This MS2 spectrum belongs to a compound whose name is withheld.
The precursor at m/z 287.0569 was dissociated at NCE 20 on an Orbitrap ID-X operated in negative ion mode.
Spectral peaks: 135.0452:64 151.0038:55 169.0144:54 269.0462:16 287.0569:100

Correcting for [M-H]-, the parent compound comes out at 287.0569 + 1.0073 = 288.0642 Da.
24 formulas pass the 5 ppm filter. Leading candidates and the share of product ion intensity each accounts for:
C8H12N6O4S +0.4 ppm, 71%
C12H13FO7 -1.2 ppm, 92%
C15H12O6 +2.7 ppm, 100%
C13H14F2O3S +3.5 ppm, 100%
Parsimony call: C15H12O6 (+2.7 ppm, RDBE 10) beats C13H14F2O3S, which covers the fragments equally but needs more heteroatom kinds.
Peak-by-peak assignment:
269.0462 C15H9O5-, loss of water (H2O)
151.0038 C7H3O4-, loss of C8H8O2
135.0452 C8H7O2-, loss of C7H4O4
Solution: Isookanin (C15H12O6), SMILES O=C1CC(c2ccc(O)c(O)c2)Oc2c1ccc(O)c2O.
